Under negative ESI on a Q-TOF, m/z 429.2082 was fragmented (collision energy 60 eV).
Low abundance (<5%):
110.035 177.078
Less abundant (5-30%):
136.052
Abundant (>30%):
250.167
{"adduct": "[M-H]-", "formula": "C21H30N6O2S", "smiles": "CCN1CCN(C2CCN(C(=O)Nc3nnc(Cc4cccc(OC)c4)s3)C2)CC1"}
